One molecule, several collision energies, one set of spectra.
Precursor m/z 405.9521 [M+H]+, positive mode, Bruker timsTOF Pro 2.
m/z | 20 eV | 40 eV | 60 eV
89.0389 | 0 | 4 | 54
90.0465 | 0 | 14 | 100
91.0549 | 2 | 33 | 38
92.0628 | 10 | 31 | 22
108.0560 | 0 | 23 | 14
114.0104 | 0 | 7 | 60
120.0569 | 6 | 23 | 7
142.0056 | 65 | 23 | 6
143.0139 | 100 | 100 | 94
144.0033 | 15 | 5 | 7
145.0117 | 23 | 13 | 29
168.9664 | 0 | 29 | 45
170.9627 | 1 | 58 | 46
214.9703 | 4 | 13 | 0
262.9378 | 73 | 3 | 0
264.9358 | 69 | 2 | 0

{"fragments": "262.9378 C8H8BrO3S+; 142.0056 C6H5ClNO+; 114.0104 C5H5ClN+; 92.0628 C7H8+; 91.0549 C7H7+; 90.0465 C7H6+; 89.0389 C7H5+", "formula": "C14H13BrClNO4S", "smiles": "COc1cc(C)c(Br)cc1S(=O)(=O)Nc1cc(Cl)ccc1O"}
